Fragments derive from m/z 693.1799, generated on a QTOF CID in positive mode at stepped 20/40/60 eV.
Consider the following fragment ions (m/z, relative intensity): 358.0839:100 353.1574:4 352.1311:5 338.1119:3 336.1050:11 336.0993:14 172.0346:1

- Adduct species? [2M+Na]+
- Top-ranked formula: C15H17N3O4S
- Output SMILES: n1(C)cc(N(C)S(=O)(=O)c2cc(C(=O)O)cc3c2CCC3)cn1
